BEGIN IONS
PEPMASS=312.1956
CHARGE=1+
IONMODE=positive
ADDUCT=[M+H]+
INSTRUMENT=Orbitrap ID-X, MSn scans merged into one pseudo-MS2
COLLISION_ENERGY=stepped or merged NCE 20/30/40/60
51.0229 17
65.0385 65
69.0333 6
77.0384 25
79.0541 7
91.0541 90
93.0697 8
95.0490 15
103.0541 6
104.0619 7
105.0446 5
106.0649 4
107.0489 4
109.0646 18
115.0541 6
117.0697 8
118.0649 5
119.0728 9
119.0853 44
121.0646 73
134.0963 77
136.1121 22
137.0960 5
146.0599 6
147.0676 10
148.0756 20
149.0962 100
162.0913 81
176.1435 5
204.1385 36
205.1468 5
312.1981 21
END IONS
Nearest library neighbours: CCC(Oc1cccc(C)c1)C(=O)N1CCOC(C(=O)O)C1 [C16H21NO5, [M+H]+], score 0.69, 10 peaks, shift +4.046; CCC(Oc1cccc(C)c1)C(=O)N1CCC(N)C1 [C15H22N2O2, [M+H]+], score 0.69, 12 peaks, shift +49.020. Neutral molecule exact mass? 311.1885. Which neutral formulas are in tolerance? C20H25NO2 (-0.7 ppm), C15H28F3NS (-3.6 ppm), C17H26FNO3 (-4.3 ppm); 12 CHNOPSFCl formulas within 5 ppm. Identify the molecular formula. C20H25NO2. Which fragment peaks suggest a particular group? 77.0384 = phenyl. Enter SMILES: CCC(Oc1cccc(C)c1)C(=O)Nc1c(C)cc(C)cc1C.
